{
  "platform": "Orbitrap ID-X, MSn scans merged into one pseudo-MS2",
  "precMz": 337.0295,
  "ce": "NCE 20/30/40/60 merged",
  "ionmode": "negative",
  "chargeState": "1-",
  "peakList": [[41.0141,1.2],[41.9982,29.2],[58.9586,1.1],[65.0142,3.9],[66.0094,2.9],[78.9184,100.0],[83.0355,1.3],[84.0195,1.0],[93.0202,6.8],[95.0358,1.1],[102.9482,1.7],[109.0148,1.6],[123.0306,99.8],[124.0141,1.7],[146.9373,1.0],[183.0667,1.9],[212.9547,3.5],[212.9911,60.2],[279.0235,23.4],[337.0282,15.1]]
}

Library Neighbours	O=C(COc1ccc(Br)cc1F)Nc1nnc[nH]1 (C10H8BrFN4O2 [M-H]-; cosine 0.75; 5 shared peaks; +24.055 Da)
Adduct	[M-H]-
Formula	C13H15BrN4O2
Fragments	279.0235 C11H12BrN4-; 212.9911 C9H10BrO-; 212.9547 C8H6BrO2-; 123.0306 C4H3N4O-; 93.0202 C3HN4-; 78.9184 Br-; 41.9982 CNO-
Rdbe	8
Smiles	CC(C)c1ccc(OCC(=O)Nc2ncn[nH]2)c(Br)c1
Name	2-(2-bromo-4-propan-2-ylphenoxy)-N-(1H-1,2,4-triazol-5-yl)acetamide
